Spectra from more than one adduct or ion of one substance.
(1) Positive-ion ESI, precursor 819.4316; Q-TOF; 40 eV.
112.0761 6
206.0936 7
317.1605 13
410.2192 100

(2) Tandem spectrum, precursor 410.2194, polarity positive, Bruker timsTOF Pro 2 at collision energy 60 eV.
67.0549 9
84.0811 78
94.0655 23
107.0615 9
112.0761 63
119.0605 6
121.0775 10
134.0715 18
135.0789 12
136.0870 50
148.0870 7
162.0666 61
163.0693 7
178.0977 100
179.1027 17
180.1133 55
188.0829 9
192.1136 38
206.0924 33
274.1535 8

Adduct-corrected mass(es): 409.2122 from 819.4316 as [2M+H]+; 409.2121 from 410.2194 as [M+H]+.
Which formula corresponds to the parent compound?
C22H27N5O3
Can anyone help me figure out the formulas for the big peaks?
from the [M+H]+ precursor, 178.0977 C9H12N3O+, 162.0666 C8H8N3O+, 136.0870 C7H10N3+, 112.0761 C6H10NO+, 84.0811 C5H10N+
What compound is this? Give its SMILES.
O=C(Nc1ccc(N2CCOCC2)nc1)C1CCN(C(=O)Nc2ccccc2)CC1
